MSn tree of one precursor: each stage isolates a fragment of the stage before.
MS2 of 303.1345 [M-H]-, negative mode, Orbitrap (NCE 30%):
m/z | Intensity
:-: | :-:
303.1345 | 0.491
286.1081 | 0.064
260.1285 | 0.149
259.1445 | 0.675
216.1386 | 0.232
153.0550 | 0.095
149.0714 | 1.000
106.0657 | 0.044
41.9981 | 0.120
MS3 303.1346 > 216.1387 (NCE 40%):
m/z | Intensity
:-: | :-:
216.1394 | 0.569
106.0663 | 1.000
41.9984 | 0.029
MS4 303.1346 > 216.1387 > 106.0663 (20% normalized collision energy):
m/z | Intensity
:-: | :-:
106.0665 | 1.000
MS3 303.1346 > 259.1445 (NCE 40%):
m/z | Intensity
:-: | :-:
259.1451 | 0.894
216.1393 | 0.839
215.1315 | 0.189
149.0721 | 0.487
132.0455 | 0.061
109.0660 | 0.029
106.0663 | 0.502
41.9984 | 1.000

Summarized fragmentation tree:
C16H19N2O4- -(C2HNO3)-> C14H18NO- -(C7H10O)-> C7H8N-
C16H19N2O4- -(CO2)-> C15H19N2O2-
Q: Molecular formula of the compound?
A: C16H20N2O4
Q: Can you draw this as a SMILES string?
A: C1(C(=O)O)CCCC(C(=O)Nc2ccc(CC(N)=O)cc2)C1
